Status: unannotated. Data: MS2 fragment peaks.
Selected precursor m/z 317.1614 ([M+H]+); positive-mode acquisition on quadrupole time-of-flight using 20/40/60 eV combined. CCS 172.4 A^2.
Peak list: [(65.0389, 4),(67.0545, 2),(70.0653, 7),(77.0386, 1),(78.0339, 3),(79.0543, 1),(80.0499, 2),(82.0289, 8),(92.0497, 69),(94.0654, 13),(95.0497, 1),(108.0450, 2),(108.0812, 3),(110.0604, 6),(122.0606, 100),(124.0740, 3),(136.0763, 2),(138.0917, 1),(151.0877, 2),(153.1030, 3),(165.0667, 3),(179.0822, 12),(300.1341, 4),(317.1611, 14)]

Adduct [M+H]+ -> M = 317.1614 - 1.0073 = 316.1541 Da
Only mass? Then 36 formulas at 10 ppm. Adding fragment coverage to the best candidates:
C9H20N10OS -0.3 ppm, 100%
C13H21FN4O4 -1.8 ppm, 100%
C16H20N4O3 +1.8 ppm, 100%
C11H21ClN8O +4.6 ppm, 100%
Tied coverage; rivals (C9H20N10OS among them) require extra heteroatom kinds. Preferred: C16H20N4O3, +1.8 ppm, RDBE 9.
With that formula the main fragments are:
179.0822 C9H11N2O2+, loss of C7H10N2O
122.0606 C7H8NO+, loss of C9H13N3O2
110.0604 C6H8NO+, loss of C10H13N3O2
94.0654 C6H8N+, loss of C10H13N3O3
92.0497 C6H6N+, loss of C10H15N3O3
82.0289 C4H4NO+, loss of C12H17N3O2
70.0653 C4H8N+, loss of C12H13N3O3; pyrrolinium (proline/pyrrolidine immonium)
Fragment-to-structure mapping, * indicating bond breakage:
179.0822 *C(=O)N1CCCC1c1cc(C)no1
122.0606 *Cc1cccnc1OC
110.0604 *c1cccnc1OC
94.0654 *Cc1cccnc1*
Note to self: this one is COc1ncccc1CNC(=O)N1CCCC1c1cc(C)no1, C16H20N4O3.
